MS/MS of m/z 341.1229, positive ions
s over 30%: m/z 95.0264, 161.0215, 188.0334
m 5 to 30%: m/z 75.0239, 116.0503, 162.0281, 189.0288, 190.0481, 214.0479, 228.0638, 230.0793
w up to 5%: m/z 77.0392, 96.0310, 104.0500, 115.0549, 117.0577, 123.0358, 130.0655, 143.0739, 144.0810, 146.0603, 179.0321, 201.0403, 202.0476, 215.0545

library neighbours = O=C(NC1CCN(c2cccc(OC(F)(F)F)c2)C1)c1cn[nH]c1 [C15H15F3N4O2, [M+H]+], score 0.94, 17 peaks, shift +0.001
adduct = [M+H]+
formula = C15H15F3N4O2
smiles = O=C(NC1CCN(c2cccc(OC(F)(F)F)c2)C1)c1cc[nH]n1
instrument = Bruker timsTOF Pro 2
collision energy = 60 eV
ccs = 174.8
